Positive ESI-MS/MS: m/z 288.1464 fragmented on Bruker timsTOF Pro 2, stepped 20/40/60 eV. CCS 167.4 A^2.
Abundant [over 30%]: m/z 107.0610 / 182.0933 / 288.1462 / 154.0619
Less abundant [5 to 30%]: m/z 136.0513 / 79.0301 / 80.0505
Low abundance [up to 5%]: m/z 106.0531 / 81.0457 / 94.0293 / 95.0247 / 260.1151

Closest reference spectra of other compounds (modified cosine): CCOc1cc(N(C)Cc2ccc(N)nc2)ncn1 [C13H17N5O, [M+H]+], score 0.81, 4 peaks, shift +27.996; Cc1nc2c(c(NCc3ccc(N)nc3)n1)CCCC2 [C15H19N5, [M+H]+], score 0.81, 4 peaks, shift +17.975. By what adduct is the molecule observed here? [M+H]+. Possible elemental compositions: C14H17N5O2 (+3.1 ppm), C11H21N5O2S (-8.6 ppm), C9H15F2N9 (-9.5 ppm); 18 CHNOPSFCl formulas within 10 ppm. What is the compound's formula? C14H17N5O2. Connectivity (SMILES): CCOC(=O)c1cnc(NC(C)c2cnccn2)nc1C. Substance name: ethyl 4-methyl-2-{[(1R)-1-(pyrazin-2-yl)ethyl]amino}pyrimidine-5-carboxylate.
